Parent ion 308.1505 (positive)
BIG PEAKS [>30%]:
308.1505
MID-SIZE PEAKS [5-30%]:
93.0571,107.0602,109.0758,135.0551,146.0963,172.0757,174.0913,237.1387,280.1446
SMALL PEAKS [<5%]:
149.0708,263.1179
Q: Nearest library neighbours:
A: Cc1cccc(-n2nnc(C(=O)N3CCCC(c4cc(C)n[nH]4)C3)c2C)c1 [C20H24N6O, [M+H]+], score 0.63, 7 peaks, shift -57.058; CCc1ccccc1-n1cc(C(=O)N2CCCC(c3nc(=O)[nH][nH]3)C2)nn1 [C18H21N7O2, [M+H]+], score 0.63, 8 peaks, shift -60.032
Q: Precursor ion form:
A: [M+H]+
Q: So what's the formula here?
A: C17H17N5O
Q: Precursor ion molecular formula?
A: C17H18N5O+
Q: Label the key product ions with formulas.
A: 135.0551 C7H7N2O+; 107.0602 C6H7N2+; 93.0571 C6H7N+
Q: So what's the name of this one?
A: 1-(4-ethylphenyl)-N-[(pyridin-4-yl)methyl]-1H-1,2,3-triazole-4-carboxamide
Q: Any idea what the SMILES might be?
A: C(NC(=O)c1cn(-c2ccc(CC)cc2)nn1)c1ccncc1
Q: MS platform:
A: Orbitrap ID-X
Q: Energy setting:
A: 20% (normalized)
